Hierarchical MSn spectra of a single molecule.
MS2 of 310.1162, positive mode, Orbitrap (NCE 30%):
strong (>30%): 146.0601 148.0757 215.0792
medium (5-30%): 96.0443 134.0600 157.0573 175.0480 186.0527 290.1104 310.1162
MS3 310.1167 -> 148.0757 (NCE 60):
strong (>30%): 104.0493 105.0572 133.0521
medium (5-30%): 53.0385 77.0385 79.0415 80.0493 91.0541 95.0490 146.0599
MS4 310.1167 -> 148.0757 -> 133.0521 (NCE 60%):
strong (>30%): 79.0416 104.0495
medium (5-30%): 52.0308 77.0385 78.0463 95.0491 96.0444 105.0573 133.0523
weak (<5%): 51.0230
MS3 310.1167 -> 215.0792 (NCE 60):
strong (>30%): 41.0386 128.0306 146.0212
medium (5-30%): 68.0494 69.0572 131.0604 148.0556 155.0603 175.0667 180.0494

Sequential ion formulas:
C15H15F3N3O+ -(C6H5F3N2)-> C9H10NO+ -(CH3)-> C8H7NO+
C15H15F3N3O+ -(C5H5NO)-> C10H10F3N2+
1. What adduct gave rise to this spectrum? [M+H]+
2. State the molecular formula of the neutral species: C15H14F3N3O
3. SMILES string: FC(F)(F)c1cccnc1N1CC(COc2cccnc2)C1
